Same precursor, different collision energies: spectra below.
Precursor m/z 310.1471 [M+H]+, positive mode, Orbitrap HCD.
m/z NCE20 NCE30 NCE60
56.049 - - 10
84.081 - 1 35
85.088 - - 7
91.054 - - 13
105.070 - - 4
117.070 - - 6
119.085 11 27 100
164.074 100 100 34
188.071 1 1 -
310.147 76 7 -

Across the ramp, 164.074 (C6H14NO2S+) is the base peak at the low end and 119.085 (C9H11+) at the high end.
fragments	164.074 C6H14NO2S+, 119.085 C9H11+, 91.054 C7H7+, 84.081 C5H10N+
formula	C16H23NO3S
smiles	CCc1cccc(CC(=O)N2CCC(CS(C)(=O)=O)C2)c1
